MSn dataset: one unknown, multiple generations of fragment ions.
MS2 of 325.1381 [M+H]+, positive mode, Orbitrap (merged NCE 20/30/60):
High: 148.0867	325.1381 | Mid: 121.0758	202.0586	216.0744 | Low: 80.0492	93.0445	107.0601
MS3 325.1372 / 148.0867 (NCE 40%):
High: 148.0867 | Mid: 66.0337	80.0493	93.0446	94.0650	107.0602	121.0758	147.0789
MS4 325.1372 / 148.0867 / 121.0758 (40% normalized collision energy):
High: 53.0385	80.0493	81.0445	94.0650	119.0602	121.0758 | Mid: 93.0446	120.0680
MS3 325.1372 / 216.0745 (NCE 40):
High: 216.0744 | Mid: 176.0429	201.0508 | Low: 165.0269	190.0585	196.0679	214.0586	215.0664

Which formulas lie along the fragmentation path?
C14H16F3N6+, minus C6H6F3N3 gives C8H10N3+, minus CHN gives C7H9N2+
C14H16F3N6+, minus C5H7N3 gives C9H9F3N3+
- Candidate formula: C14H15F3N6
- Enter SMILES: Cc1ccc(N2CC(N(C)c3nccc(C(F)(F)F)n3)C2)nn1
- Identify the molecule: N-methyl-N-[1-(6-methylpyridazin-3-yl)azetidin-3-yl]-4-(trifluoromethyl)pyrimidin-2-amine
